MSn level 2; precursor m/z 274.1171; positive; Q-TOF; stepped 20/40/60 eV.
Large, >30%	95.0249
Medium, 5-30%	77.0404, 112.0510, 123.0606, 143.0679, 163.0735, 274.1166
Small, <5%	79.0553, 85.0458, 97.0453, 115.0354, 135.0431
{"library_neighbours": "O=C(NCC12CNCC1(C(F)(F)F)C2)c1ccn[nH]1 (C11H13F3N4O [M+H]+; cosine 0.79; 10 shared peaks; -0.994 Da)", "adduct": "[M+H-H2O]+", "neutral_mass": "291.1195", "formula": "C12H16F3N3O2", "precursor_ion": "C12H15F3N3O+", "fragments": "163.0735 C8H10F3+; 135.0431 C6H6F3+; 115.0354 C6H5F2+; 112.0510 C4H6N3O+; 95.0249 C4H3N2O+", "rdbe": "5", "smiles": "O=C(NCC1(O)CCCC(C(F)(F)F)C1)c1cc[nH]n1", "name": "N-{[1-hydroxy-3-(trifluoromethyl)cyclohexyl]methyl}-1H-pyrazole-3-carboxamide"}
